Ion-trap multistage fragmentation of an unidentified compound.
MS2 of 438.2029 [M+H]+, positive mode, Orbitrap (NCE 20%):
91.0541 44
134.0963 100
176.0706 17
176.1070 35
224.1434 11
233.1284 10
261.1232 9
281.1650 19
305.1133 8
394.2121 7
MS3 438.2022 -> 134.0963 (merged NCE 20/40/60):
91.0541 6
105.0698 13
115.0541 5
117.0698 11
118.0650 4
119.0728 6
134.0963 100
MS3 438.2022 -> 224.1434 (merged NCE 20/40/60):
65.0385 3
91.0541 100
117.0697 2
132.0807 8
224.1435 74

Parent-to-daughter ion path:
C24H28N3O5+ -(C15H16N2O5)-> C9H12N+
Based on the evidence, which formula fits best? C24H27N3O5
Please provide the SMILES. O=C(NCC(=O)N1CCc2ccccc2C1)C1CC(O)CN1C(=O)OCc1ccccc1
